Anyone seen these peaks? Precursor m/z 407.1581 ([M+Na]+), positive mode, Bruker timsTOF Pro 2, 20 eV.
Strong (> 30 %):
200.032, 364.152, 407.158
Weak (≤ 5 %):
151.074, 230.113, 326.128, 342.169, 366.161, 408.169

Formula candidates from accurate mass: C21H24N2O5 (+0.9 ppm), C13H25F5N2O5 (+1.3 ppm), C10H26ClN10O2P (+5.8 ppm), C26H24O3 (-9.5 ppm), C13H24F3N6O2P (+10.0 ppm); 96 CHNOPSFCl formulas within 10 ppm
What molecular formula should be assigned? C21H24N2O5
Major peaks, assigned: 364.152 C20H23NNaO4+; 342.169 C20H24NO4+; 230.113 C12H17NNaO2+; 200.032 C9H7NNaO3+
Neutral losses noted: CHNO (isocyanic acid) to 364.152
Output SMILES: COc1ccc(CN2C(=O)NC3CC2(C)Oc2c(OC)cccc23)c(OC)c1
